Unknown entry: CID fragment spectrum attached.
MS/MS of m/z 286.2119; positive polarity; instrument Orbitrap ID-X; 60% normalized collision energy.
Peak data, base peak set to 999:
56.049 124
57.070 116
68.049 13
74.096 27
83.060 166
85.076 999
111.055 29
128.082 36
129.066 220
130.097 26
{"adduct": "[M+H]+", "precursor_ion": "C14H28N3O3+", "formula": "C14H27N3O3", "rdbe": "3", "smiles": "CC(C)(C)NC(=O)C1CN(C(=O)OC(C)(C)C)CCN1"}
